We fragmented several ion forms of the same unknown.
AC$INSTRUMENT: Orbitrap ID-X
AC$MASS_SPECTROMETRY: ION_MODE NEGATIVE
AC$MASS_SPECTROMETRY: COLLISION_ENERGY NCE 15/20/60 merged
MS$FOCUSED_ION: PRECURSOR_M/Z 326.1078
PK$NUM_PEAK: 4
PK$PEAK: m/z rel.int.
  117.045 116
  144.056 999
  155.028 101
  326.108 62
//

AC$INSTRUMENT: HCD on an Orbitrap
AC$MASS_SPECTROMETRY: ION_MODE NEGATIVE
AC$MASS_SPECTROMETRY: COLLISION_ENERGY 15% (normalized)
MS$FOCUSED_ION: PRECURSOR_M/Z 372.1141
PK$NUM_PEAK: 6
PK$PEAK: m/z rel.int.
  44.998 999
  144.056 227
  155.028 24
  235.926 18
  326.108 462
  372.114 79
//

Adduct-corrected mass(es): 327.1151 from 326.1078 as [M-H]-; 327.1159 from 372.1141 as [M+HCOO]-.
formula: C16H17N5OS
fragments: from the [M-H]- precursor, 155.028 C6H7N2OS-; 144.056 C8H6N3-
smiles: s1cccc1CNC(=O)NCCn1cc(-c2ccncc2)cn1
